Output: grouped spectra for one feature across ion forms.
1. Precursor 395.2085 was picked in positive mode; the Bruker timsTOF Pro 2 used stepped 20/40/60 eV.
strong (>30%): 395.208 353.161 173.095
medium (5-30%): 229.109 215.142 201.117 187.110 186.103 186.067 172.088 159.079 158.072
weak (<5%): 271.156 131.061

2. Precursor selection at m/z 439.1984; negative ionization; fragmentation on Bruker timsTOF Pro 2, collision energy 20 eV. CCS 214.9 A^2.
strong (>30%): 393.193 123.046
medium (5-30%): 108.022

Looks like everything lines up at 394.2012 from 395.2085 as [M+H]+, 394.2002 from 439.1984 as [M+HCOO]- neutral.
Formula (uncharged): C22H26N4O3
What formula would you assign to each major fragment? from the [M+H]+ precursor, 353.161 C19H21N4O3+; 229.109 C12H13N4O+; 186.103 C11H12N3+; 186.067 C10H8N3O+; 158.072 C9H8N3+
Identify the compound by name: 6-cyclopropyl-N-[2-(4-methoxyphenoxy)ethyl]-1-(propan-2-yl)-1H-pyrazolo[3,4-b]pyridine-4-carboxamide
Putative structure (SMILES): COc1ccc(OCCNC(=O)c2cc(C3CC3)nc3c2cnn3C(C)C)cc1
